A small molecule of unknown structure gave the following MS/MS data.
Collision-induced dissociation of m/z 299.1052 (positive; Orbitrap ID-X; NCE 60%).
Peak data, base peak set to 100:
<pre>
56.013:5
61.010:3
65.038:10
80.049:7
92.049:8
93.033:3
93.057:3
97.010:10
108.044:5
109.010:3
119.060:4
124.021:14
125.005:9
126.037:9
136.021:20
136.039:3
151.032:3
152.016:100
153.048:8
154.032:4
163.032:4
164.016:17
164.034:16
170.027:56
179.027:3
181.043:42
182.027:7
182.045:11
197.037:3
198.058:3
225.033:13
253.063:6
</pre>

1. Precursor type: [M+H]+
2. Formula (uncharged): C13H18N2O4S
3. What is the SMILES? CCOC(=O)c1c(N)sc2c1CCN(C(=O)OCC)C2
